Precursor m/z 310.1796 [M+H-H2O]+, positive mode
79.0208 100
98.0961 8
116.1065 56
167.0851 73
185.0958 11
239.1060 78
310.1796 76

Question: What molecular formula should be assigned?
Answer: C20H25NO3
Question: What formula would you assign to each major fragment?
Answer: 239.1060 C16H15O2+, 185.0958 C13H13O+, 167.0851 C13H11+, 116.1065 C6H14NO+, 98.0961 C6H12N+
Question: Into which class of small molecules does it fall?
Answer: Benzene and substituted derivatives / Diphenylmethanes
Question: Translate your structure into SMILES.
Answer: CCN(CC)CCOC(=O)C(O)(c1ccccc1)c1ccccc1
Question: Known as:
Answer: Benactyzine
Question: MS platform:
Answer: Orbitrap ID-X
Question: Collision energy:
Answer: NCE 20
